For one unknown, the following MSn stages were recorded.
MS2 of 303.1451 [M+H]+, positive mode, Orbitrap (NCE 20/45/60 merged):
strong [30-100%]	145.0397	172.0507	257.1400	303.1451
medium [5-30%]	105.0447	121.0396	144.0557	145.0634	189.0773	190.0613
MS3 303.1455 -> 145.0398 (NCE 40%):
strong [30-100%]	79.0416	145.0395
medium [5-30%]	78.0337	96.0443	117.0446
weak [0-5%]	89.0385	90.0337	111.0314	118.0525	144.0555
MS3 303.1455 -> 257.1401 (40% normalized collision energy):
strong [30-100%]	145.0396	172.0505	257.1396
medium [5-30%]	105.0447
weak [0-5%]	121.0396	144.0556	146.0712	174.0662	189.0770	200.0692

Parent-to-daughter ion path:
C15H19N4O3+ -(CH2O2)-> C14H17N4O+
Formula	C15H18N4O3
Smiles	CCC(C)C(NC(=O)c1cnn(-c2cccnc2)c1)C(=O)O
